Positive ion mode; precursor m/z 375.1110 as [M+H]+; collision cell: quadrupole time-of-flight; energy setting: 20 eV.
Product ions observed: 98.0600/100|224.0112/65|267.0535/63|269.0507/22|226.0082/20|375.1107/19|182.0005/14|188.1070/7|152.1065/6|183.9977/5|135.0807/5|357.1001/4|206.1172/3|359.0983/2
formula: C19H19ClN2O4
name: 3-(6-chloro-2-oxo-2,3-dihydro-1,3-benzoxazol-3-yl)-N-[2-(4-methylphenoxy)ethyl]propanamide
smiles: Cc1ccc(OCCNC(=O)CCn2c(=O)oc3cc(Cl)ccc32)cc1
